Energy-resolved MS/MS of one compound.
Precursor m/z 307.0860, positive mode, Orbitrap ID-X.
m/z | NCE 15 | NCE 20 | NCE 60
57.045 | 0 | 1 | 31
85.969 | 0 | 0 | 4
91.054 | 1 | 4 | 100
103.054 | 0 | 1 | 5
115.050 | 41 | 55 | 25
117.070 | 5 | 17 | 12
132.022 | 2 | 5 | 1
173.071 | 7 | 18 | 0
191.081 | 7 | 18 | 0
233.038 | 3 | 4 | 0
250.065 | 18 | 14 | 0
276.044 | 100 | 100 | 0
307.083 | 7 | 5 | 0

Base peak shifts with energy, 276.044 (C12H10N3O3S+) first, then 91.054 (C7H7+) at the top of the ramp.
ADDUCT: [M+H]+
FRAGMENTS: 276.044 C12H10N3O3S+; 250.065 C11H12N3O2S+; 115.050 C4H7N2O2+; 91.054 C7H7+; 57.045 C2H5N2+
FORMULA: C13H14N4O3S
SMILES: CNC(=O)NC(=O)CSc1nnc(Cc2ccccc2)o1
